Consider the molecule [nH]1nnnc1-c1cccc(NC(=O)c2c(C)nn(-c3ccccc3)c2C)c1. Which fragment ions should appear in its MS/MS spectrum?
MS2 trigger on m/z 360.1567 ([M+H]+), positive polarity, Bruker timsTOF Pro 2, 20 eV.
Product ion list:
(132.0440,0.02); (173.0960,0.04); (173.1071,0.04) (C11H13N2+); (199.0875,0.53) (C12H11N2O+); (201.0924,0.03); (332.1499,1.00); (333.1429,0.05); (360.1622,0.07)
